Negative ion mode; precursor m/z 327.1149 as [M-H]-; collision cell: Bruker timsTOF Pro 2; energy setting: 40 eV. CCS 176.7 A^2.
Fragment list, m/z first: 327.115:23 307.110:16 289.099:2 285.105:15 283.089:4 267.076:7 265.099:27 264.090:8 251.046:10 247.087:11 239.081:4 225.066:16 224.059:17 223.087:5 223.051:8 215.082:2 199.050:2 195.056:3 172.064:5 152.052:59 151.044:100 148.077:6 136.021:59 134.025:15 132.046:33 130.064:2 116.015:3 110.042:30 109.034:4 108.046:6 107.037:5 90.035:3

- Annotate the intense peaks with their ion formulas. 152.052 C8H7FNO-, 151.044 C8H6FNO-, 136.021 C7H3FNO-, 132.046 C8H6NO-, 110.042 C6H5FN-
- Fragment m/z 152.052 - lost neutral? C10H9NO2
- Which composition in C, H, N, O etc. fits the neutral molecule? C18H17FN2O3
- How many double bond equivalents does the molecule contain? 11
- Functional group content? amide, benzene ring, aryl fluoride
- Proposed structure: CC(=O)Nc1ccc(F)c(C(=O)N2c3ccccc3OCC2C)c1
